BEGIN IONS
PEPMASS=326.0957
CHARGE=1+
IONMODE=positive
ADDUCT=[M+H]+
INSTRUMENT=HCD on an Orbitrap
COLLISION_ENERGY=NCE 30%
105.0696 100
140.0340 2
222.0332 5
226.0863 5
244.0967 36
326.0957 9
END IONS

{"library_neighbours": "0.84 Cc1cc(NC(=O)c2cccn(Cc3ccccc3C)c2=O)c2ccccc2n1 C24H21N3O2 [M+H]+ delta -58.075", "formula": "C17H15N3O2S", "fragments": "226.0863 C14H12NO2+, 222.0332 C9H8N3O2S+, 105.0696 C8H9+", "rdbe": "12", "smiles": "Cc1ccc(Cn2cccc(C(=O)Nc3nccs3)c2=O)cc1"}
